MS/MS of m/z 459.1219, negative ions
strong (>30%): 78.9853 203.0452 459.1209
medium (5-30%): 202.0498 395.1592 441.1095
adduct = [M-H]-
candidate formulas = C23H17FN6O4 (-0.8 ppm), C18H18ClFN10O2 (+1.1 ppm), C15H22Cl2F4N8 (+2.4 ppm), C20H23F3N2O5S (+2.6 ppm), C22H24N2O7S (-2.7 ppm); 174 CHNOPSFCl formulas within 5 ppm
formula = C22H24N2O7S
fragments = 441.1095 C22H21N2O6S-; 203.0452 C10H7N2O3-; 202.0498 C11H8NO3-; 78.9853 CH3O2S-
neutral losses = H2O (water) to 441.1095
class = Isoindoles and derivatives / Isoindolines
smiles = CCOc1cc(C(CS(C)(=O)=O)N2C(=O)c3cccc(NC(C)=O)c3C2=O)ccc1OC
name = Apremilast
instrument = Orbitrap ID-X
collision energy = NCE 20
